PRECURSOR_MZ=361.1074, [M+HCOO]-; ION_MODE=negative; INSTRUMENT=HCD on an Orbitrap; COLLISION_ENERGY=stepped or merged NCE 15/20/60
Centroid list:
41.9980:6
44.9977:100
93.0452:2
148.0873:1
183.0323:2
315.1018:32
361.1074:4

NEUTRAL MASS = 316.1091
PRECURSOR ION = C17H18ClN4O3-
FRAGMENTS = 315.1018 C16H16ClN4O-; 41.9980 CNO-
NEUTRAL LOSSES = CH2O2 (formic acid from the adduct) to 315.1018
DIAGNOSTIC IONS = 41.9980 = cyanate
FORMULA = C16H17ClN4O
RDBE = 10
GROUPS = urea; benzene ring; pyridine; aryl chloride
SMILES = O=C(NCc1ccc(Cl)cc1)NC1CN(c2ccccn2)C1
